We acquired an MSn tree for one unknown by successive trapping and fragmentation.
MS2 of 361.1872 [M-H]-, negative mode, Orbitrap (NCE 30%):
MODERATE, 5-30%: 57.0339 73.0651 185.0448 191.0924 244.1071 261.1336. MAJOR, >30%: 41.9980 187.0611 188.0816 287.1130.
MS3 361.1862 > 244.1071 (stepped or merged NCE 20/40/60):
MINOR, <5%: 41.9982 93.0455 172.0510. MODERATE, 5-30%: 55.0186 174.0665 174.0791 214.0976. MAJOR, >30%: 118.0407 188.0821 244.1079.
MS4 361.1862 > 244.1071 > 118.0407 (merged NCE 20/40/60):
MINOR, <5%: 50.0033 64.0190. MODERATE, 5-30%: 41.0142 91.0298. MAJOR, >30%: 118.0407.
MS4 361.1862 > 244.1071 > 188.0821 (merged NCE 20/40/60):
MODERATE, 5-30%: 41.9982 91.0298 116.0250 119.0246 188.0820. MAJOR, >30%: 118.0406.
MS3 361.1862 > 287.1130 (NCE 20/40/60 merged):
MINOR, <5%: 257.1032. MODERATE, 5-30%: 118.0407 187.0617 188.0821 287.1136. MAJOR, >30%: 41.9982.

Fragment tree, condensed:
C18H25N4O4- -(C4H10O)-> C14H15N4O3-
Q: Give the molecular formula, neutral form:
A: C18H26N4O4
Q: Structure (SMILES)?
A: CC(C)C(=O)Nc1ncccc1C(=O)NC1CN(C(=O)OC(C)(C)C)C1
